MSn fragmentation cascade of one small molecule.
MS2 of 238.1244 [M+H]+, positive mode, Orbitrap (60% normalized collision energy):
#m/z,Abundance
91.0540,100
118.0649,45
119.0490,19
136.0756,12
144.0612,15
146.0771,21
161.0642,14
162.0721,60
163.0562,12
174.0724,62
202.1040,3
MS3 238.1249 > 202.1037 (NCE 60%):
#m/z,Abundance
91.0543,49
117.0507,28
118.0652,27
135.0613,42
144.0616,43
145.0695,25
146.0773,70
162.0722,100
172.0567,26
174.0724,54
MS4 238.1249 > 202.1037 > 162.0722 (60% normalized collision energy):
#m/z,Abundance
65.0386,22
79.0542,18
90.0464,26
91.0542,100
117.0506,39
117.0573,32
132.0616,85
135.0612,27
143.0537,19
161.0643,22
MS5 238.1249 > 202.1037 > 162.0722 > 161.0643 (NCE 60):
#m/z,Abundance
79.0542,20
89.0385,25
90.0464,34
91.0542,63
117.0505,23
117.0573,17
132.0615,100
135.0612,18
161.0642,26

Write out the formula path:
C11H17BNO4+ -(H4O2)-> C11H13BNO2+ -(C3H4)-> C8H9BNO2+ -(H)-> C8H8BNO2+
Question: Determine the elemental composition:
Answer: C11H16BNO4
Question: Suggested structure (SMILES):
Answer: c1(OCCCO)cccc2c1B(O)OC2CN
Question: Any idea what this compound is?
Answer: Epetraborole
